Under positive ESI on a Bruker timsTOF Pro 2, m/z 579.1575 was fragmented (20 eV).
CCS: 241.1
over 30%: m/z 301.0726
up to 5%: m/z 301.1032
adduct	[2M+Na]+
formula	C12H14N4O2S
precursor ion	C24H28N8NaO4S2+
rdbe	8
